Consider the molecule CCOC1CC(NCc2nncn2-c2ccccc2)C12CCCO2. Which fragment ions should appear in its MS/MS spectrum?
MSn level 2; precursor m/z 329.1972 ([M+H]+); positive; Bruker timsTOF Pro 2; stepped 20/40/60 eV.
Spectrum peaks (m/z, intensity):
77.0394,5 <C6H5+>
81.0706,6 <C6H9+>
91.0549,3 <C7H7+>
94.0660,11 <C6H8N+>
99.0449,3 <C5H7O2+>
109.0657,7 <C7H9O+>
120.0818,6 <C8H10N+>
127.0763,4 <C7H11O2+>
129.0920,3 <C7H13O2+>
138.0924,35 <C8H12NO+>
146.0723,100 <C8H8N3+>
175.0992,6 <C9H11N4+>
184.1340,54 <C10H18NO2+>
265.1457,4 <C16H17N4+>
283.1564,9 <C16H19N4O+>
329.1979,24 <C18H25N4O2+>
CCS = 180.1
